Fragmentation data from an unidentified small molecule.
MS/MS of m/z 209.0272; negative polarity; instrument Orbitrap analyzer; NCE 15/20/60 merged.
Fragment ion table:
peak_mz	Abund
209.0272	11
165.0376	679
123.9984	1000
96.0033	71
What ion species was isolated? [M-H]-
Calculate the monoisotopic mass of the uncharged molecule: 210.0351
Give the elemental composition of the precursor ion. C10H9O3S-
Suggest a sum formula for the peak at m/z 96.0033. C5H4S-
Losses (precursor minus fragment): CO2 (carbon dioxide) to 165.0376
Identify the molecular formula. C10H10O3S
Structural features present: carboxylic acid, thioether, benzene ring
Structure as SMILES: O=C(O)CC1CSc2ccccc2O1
